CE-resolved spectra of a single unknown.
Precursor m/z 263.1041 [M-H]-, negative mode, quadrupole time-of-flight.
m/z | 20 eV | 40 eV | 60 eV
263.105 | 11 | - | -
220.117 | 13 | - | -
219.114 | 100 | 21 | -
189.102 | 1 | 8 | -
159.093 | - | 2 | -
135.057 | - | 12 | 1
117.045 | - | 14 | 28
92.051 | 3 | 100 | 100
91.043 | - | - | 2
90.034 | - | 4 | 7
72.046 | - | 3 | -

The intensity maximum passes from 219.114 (C12H15N2O2-) at low energy to 92.051 (C6H6N-) at high energy.
1. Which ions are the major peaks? 219.114 C12H15N2O2-, 135.057 C7H7N2O-, 117.045 C7H5N2-, 92.051 C6H6N-
2. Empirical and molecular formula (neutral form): C13H16N2O4
3. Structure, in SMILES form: Cc1nc(C(=O)NC2(C)CCOC2)ccc1C(=O)O
